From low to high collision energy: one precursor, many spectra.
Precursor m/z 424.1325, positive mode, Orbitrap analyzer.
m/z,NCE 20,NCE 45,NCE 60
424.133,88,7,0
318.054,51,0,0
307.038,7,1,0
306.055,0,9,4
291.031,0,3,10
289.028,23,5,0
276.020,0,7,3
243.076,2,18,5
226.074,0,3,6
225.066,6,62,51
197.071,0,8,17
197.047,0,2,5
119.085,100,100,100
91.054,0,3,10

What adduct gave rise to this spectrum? [M+H]+
Q: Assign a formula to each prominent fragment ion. 318.054 C14H12N3O4S+, 289.028 C13H9N2O4S+, 225.066 C13H9N2O2+, 197.071 C12H9N2O+, 119.085 C9H11+, 91.054 C7H7+
Formula: C22H21N3O4S
Connectivity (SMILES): Cc1ccc(CNS(=O)(=O)c2ccc3c(c2)C(=O)N(C)c2ncccc2O3)cc1C
